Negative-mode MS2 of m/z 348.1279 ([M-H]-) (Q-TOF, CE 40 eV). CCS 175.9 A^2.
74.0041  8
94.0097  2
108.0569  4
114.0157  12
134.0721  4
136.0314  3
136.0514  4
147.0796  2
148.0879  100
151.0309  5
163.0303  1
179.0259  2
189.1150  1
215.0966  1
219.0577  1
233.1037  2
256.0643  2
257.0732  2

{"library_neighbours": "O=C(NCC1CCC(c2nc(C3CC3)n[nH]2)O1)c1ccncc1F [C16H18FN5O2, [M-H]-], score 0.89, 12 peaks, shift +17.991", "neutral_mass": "349.1350", "formula": "C16H17F2N5O2", "fragments": "151.0309 C7H4FN2O-; 148.0879 C8H10N3-; 134.0721 C7H8N3-; 114.0157 C5H2F2N-; 74.0041 C5N-", "smiles": "O=C(NCC1CCC(c2nc(C3CC3)n[nH]2)O1)c1ncc(F)cc1F", "name": "N-{[(2R,5S)-5-(3-cyclopropyl-1H-1,2,4-triazol-5-yl)oxolan-2-yl]methyl}-3,5-difluoropyridine-2-carboxamide"}
